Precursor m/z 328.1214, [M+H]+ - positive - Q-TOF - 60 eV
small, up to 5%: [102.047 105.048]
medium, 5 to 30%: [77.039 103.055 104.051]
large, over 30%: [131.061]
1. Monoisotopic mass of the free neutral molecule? 327.1138
2. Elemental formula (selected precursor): C18H19ClN3O+
3. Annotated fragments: 131.061 C8H7N2+; 103.055 C8H7+; 102.047 C8H6+; 77.039 C6H5+
4. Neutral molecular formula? C18H18ClN3O
5. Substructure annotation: tertiary amine, benzene ring, morpholine, pyrazole, aryl chloride
6. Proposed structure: Clc1ccc(C2CN(Cc3ccc4cn[nH]c4c3)CCO2)cc1
